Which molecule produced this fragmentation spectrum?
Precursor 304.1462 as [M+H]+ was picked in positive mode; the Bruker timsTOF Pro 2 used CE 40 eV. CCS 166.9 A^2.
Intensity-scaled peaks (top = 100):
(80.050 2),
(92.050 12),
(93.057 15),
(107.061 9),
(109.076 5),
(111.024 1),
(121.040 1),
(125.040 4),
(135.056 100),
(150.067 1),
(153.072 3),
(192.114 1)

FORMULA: C16H18FN3O2
SMILES: CC(COc1ccccc1F)NC(=O)NCc1cccnc1
